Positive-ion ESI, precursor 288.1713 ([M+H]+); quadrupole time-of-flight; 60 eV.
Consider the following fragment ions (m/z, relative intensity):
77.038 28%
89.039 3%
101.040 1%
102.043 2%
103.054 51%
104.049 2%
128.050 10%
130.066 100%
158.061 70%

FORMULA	C16H21N3O2
SMILES	Cc1[nH]c2ccccc2c1C(=O)NCC(=O)NC(C)(C)C
